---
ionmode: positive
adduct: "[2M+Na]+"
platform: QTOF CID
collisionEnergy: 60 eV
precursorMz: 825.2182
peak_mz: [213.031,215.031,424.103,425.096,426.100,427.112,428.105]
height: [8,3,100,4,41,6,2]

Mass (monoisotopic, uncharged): 401.1142
Formula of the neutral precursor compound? C20H20ClN3O4
Proposed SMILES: CCOc1c(Cl)cc(C(=O)NC(C)c2noc(-c3ccccc3)n2)cc1OC
